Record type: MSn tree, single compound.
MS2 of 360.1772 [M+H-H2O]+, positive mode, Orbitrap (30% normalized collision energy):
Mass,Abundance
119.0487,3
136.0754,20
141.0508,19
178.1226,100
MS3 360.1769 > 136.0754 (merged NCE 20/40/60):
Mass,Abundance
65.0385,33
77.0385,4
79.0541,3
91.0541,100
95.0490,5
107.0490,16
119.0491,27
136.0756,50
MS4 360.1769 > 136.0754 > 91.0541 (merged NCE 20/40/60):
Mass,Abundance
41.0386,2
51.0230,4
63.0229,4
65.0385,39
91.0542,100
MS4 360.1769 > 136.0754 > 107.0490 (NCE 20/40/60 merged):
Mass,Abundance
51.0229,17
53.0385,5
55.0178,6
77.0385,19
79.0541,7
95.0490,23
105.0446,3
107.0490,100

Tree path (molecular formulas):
C21H24F2NO2+ -(C13H14F2O)-> C8H10NO+ -(CH3NO)-> C7H7+
C21H24F2NO2+ -(C13H14F2O)-> C8H10NO+ -(CH3N)-> C7H7O+
1. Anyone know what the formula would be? C21H25F2NO3
2. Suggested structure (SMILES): CC(C)Oc1ccc(C(O)CNC(=O)CC(C)c2ccc(F)cc2F)cc1
